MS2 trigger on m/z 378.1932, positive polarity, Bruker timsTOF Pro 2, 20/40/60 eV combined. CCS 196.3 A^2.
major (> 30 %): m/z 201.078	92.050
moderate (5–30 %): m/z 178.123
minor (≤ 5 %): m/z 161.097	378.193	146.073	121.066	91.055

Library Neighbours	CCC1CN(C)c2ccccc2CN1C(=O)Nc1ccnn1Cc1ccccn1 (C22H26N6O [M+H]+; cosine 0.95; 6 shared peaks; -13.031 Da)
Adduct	[M+H]+
Neutral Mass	377.1852
Formula	C21H23N5O2
Precursor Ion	C21H24N5O2+
Smiles	c1cccc(Cn2nccc2NC(=O)N2CCC(c3ccc(OC)cc3)C2)n1
